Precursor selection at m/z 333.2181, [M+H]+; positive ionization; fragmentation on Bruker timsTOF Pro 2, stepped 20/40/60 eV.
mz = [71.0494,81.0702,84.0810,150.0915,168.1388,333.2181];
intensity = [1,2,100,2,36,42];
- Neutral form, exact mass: 332.2100
- Give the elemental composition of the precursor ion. C19H29N2O3+
- Interpreted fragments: 168.1388 C10H18NO+; 84.0810 C5H10N+
- Formula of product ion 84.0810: C5H10N+
- Which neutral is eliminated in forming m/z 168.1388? C9H11NO2
- What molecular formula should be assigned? C19H28N2O3
- Count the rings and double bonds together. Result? 7
- Substructures: amide, methoxy, tertiary amine, benzene ring, pyrrolidine
- SMILES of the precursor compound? COc1ccc(C)cc1NC(=O)C1CCCN1CCC1CCCO1
